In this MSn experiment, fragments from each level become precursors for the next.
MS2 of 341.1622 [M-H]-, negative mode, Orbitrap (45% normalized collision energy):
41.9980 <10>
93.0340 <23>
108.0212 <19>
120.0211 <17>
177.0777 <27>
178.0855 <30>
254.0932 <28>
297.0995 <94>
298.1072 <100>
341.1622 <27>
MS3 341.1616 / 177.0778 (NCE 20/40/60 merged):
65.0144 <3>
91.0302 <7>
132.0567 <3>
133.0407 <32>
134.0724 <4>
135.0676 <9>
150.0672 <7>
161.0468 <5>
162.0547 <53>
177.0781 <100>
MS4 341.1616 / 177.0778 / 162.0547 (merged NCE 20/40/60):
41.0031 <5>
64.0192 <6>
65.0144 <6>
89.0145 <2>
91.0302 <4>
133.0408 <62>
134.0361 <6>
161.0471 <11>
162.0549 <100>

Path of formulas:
C18H21N4O3-, minus C10H12O2 gives C8H9N4O-, minus CH3 gives C7H6N4O-
FORMULA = C18H22N4O3
SMILES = c1cc(C(=O)Nc2nn(C)c3c2C(C)CC(=O)N3)ccc1OC(C)C
